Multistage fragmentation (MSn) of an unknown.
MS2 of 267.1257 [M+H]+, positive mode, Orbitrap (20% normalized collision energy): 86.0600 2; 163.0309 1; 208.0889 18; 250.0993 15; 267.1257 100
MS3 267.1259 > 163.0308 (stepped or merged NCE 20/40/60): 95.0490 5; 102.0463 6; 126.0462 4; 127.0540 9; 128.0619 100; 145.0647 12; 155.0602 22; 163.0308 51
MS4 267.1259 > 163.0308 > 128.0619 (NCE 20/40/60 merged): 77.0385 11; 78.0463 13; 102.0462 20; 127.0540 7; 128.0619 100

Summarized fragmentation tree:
C14H20ClN2O+ -(C4H12N2O)-> C10H8Cl+ -(Cl)-> C10H8+
Formula: C14H19ClN2O
Smiles: CC(=O)NC1CCNC(Cc2ccc(Cl)cc2)C1
